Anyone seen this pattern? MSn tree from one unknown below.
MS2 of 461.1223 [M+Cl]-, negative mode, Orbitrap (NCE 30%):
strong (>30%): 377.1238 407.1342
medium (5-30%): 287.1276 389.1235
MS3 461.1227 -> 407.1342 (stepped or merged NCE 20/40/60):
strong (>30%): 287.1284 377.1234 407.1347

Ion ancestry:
C20H26ClO10- -(ClH3O)-> C20H23O9-
{"formula": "C20H26O10", "smiles": "CC1=CC(=O)C(O)C2(C)C1CC1OC(=O)C(O)C3(O)C4(CO)OCC13C2C(O)C4O", "name": "yadanziolide A", "main_family": "Simaroubaceae"}
